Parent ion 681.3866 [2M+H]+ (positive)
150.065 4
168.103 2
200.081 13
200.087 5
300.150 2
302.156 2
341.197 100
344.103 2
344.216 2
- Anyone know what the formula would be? C19H24N4O2
- What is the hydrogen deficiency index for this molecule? 10
- Give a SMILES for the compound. O=C(NCc1cccc(-n2ccnc2)c1)N1CC2CCCC(C1)C2O
- MS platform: Bruker timsTOF Pro 2
- CE: 20/40/60 eV combined
